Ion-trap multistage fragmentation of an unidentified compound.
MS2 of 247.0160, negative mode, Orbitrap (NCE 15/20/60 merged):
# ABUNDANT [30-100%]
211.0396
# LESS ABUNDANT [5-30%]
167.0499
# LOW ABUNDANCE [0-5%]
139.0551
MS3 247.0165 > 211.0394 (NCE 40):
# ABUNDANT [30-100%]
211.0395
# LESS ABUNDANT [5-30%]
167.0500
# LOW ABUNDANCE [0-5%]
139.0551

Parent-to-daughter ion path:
C13H8ClO3- -(ClH)-> C13H7O3-
1. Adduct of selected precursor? [M+Cl]-
2. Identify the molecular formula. C13H8O3
3. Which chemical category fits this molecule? Phenylpropanoids and polyketides / Coumarins and derivatives
4. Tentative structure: O=c1oc2cc(O)ccc2c2ccccc12
5. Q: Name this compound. urolithin B
